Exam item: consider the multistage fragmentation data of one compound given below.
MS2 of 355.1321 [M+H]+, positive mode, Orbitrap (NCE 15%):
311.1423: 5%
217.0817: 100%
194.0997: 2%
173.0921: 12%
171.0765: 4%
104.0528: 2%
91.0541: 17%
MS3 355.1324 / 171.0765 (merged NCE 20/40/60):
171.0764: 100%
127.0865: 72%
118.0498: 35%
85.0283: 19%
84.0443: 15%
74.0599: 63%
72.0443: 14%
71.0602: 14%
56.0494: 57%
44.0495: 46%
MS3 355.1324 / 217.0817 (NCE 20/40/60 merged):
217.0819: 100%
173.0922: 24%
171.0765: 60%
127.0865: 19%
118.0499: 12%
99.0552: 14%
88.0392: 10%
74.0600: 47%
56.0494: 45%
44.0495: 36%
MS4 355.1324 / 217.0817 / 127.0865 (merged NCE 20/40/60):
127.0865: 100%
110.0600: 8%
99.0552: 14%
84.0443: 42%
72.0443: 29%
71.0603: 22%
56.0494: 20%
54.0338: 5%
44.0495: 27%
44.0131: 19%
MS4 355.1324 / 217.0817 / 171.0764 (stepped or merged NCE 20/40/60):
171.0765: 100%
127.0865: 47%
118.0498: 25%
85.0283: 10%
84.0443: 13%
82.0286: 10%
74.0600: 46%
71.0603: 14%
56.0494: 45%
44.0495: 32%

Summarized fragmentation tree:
C16H23N2O5S+, minus C9H12O2S gives C7H11N2O3+
C16H23N2O5S+, minus C8H10S gives C8H13N2O5+, minus C2H2O4 gives C6H11N2O+
C16H23N2O5S+, minus C8H10S gives C8H13N2O5+, minus CH2O2 gives C7H11N2O3+
What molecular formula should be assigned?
C16H22N2O5S
Deduced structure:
CSCCC(NC(=O)OCc1ccccc1)C(=O)NC(C)C(=O)O
